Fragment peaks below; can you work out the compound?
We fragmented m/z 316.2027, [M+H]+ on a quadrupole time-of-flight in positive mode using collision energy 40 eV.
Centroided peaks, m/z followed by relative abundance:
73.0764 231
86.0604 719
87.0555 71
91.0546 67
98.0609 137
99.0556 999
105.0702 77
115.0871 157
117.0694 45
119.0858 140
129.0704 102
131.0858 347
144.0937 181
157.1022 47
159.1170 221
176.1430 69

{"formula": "C18H25N3O2", "smiles": "C1CC1(CNC(=O)N1CCNC(=O)CC1)c1ccc(C)cc1C"}
